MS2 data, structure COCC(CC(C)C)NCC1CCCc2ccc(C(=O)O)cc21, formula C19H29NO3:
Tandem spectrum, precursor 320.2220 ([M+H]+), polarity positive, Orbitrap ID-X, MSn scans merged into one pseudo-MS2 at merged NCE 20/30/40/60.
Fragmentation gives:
|m/e|height|
|-----|-----|
|55.0540|27|
|83.0852|17|
|91.0541|34|
|105.0697|17|
|115.0541|22|
|116.0619|6|
|117.0697|39|
|128.0619|17|
|129.0697|10|
|130.0775|12|
|143.0853|8|
|145.1010|100|
|171.0804|12|
|189.0908|59|
|288.1958|9|
|320.2221|67|
